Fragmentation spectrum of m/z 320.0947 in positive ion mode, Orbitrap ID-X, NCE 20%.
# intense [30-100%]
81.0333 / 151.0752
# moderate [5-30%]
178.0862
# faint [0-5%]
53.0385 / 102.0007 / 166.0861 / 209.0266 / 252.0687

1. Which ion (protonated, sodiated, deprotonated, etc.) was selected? [M+H]+
2. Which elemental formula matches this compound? C16H17NO4S
3. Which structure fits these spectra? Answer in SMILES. S1CC(=O)N(Cc2ccco2)C1c1cc(OC)ccc1OC
4. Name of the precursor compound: 2-(2,5-dimethoxyphenyl)-3-(2-furylmethyl)-1,3-thiazolidin-4-one
